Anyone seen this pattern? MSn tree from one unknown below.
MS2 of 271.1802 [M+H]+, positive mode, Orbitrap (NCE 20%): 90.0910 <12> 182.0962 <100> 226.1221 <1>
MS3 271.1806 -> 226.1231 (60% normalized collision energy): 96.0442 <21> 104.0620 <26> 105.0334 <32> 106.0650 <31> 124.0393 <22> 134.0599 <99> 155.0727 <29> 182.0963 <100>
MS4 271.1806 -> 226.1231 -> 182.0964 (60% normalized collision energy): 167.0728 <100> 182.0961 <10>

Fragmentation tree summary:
C17H23N2O+ -(C2H7N)-> C15H16NO+ -(C2H4O)-> C13H12N+
1. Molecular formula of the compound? C17H22N2O
2. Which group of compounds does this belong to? Benzene and substituted derivatives / Benzylethers
3. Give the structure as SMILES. CN(C)CCOC(C)(c1ccccc1)c1ccccn1
4. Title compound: UNII-WC177DTO9Q
